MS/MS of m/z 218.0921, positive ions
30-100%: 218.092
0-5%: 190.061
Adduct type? [M+H]+
Deduce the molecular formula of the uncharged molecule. C11H11N3O2
Formula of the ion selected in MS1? C11H12N3O2+
Putative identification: 4-(ethylamino)quinazoline-7-carboxylic acid
Report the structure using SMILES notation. CCNc1ncnc2cc(C(=O)O)ccc12
Instrument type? Orbitrap ID-X
Energy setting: 20% (normalized)
